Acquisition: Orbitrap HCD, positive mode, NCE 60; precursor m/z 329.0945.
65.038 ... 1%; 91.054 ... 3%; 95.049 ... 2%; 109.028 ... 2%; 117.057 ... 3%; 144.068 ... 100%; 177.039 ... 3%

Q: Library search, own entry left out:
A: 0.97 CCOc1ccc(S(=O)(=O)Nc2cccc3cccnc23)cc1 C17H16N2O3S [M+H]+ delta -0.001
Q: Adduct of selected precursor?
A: [M+H]+
Q: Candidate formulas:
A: C12H17ClN6OS (-0.3 ppm), C13H20F3O2PS (-0.5 ppm), C12H16F4N2O2S (+1.1 ppm), C17H16N2O3S (-2.9 ppm), C15H15F3N2OS (+4.6 ppm); 43 CHNOPSFCl formulas within 5 ppm
Q: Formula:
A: C17H16N2O3S
Q: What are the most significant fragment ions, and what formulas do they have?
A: 144.068 C9H8N2+; 91.054 C7H7+
Q: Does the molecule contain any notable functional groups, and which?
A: methoxy, thioether, benzene ring
Q: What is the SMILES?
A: COc1ccc(-c2noc(CSc3ccccc3)n2)cc1OC
